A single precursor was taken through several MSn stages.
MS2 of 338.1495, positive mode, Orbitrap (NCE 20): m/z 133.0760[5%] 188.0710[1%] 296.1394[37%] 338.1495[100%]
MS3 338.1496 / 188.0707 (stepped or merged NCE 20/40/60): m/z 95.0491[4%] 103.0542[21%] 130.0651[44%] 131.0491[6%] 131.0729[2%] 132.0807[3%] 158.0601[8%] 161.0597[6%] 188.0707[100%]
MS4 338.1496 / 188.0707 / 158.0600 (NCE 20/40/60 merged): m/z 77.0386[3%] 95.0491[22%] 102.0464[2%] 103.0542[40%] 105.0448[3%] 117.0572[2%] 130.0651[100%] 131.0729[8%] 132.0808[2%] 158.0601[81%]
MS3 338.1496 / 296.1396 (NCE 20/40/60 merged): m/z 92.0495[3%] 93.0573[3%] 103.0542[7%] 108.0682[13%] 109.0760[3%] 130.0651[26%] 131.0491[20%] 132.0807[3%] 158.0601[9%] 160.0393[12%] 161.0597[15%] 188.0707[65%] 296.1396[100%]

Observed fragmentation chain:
C19H20N3O3+, minus C8H10N2O gives C11H10NO2+, minus CH2O gives C10H8NO+
C19H20N3O3+, minus C2H2O gives C17H18N3O2+
1. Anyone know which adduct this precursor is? [M+H]+
2. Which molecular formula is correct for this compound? C19H19N3O3
3. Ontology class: Organoheterocyclic compounds > Benzodiazepines
4. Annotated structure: CC(=O)N1N=C(c2ccc(N)cc2)c2cc3c(cc2CC1C)OCO3
5. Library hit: Talampanel
